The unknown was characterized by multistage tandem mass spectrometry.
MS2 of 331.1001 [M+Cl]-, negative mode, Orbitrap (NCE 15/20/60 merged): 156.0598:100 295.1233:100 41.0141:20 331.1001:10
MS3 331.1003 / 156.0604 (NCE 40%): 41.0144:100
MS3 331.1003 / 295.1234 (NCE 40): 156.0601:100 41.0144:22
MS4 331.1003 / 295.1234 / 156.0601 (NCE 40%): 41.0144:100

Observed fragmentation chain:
C13H20ClN4O2S-, minus C7H10ClNO2 gives C6H10N3S-
C13H20ClN4O2S-, minus ClH gives C13H19N4O2S-, minus C7H9NO2 gives C6H10N3S-
Formula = C13H20N4O2S
Smiles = CC(C)(C)c1nsc(NC(=O)NC2C=CC(CO)C2)n1
